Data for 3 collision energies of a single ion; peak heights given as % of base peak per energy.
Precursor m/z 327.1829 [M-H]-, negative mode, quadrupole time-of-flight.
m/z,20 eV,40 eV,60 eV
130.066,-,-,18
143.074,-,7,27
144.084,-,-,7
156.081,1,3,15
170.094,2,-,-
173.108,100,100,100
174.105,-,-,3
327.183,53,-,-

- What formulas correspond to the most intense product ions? 173.108 C11H13N2-, 156.081 C11H10N-, 143.074 C10H9N-, 130.066 C9H8N-
- Top-ranked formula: C18H24N4O2
- SMILES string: Cc1cccc2c(CCNC(=O)NC3CCC(=O)N(C)C3)c[nH]c12
